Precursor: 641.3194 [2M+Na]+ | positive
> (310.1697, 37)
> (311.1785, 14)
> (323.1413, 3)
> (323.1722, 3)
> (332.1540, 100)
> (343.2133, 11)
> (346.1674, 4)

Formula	C16H21F2N3O
Fragments	332.1540 C16H21F2N3NaO+
Instrument	Bruker timsTOF Pro 2
Collision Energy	20 eV
Ccs	251.6
